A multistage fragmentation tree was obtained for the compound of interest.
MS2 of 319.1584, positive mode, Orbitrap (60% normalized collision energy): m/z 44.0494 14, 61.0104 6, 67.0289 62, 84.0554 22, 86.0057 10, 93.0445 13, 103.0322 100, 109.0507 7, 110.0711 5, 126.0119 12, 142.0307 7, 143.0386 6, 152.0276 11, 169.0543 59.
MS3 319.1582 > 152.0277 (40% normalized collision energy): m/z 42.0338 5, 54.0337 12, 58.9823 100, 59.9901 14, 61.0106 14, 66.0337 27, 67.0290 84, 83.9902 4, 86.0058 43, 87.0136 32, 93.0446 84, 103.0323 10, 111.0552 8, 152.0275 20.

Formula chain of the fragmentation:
C16H23N4OS+ -(C10H17NO)-> C6H6N3S+
1. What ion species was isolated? [M+H]+
2. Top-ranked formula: C16H22N4OS
3. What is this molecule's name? 6-amino-2-{[2-(2-isopropyl-5-methylphenoxy)ethyl]sulfanyl}-4-pyrimidinylamine
4. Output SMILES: Cc1ccc(C(C)C)c(OCCSc2nc(N)cc(N)n2)c1
